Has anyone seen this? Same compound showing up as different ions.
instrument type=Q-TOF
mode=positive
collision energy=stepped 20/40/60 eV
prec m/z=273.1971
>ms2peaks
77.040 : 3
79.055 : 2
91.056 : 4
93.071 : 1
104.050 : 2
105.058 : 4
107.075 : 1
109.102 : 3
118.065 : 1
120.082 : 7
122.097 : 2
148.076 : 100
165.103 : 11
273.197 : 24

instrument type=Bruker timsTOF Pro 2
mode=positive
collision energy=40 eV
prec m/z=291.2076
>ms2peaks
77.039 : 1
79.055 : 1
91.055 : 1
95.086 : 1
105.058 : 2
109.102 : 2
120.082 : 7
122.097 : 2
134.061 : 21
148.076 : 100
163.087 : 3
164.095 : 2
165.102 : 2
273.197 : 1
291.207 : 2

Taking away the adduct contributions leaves 290.2004 from 273.1971 as [M+H-H2O]+; 290.2003 from 291.2076 as [M+H]+.
Which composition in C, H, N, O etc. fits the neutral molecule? C17H26N2O2. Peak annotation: from the [M+H]+ precursor, 163.087 C9H11N2O+, 148.076 C9H10NO+, 134.061 C8H8NO+, 120.082 C8H10N+. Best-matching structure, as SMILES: CN(C)c1ccc(C(=O)NCC(C)(O)C2CCCC2)cc1.
